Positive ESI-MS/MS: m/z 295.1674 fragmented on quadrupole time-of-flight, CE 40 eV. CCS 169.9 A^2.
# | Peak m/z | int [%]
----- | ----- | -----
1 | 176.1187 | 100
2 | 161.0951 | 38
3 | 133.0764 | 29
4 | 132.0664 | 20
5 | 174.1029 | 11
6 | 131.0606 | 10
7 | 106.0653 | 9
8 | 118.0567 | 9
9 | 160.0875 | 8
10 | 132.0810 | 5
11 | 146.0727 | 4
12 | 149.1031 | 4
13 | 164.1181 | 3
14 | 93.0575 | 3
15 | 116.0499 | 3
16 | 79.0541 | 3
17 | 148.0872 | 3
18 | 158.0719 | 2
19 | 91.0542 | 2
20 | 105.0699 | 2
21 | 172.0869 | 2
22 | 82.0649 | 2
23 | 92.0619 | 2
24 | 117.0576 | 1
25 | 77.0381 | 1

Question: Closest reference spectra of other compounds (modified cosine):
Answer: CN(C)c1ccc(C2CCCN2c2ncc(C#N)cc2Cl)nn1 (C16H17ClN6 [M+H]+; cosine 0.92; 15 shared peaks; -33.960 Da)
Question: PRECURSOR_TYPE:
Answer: [M+H]+
Question: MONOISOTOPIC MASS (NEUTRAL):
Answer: 294.1593
Question: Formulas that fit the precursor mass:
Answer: C15H22F4O (-1.9 ppm), C16H18N6 (+2.8 ppm), C10H20F2N6O2 (-5.0 ppm), C20H22O2 (-6.3 ppm); 22 CHNOPSFCl formulas within 10 ppm
Question: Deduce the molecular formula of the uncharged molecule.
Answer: C16H18N6
Question: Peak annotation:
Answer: 176.1187 C10H14N3+, 174.1029 C10H12N3+, 161.0951 C9H11N3+, 160.0875 C9H10N3+, 146.0727 C8H8N3+, 133.0764 C8H9N2+, 132.0810 C9H10N+, 131.0606 C8H7N2+
Question: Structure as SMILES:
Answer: CN(C)c1ccc(C2CCCN2c2ncccc2C#N)nn1
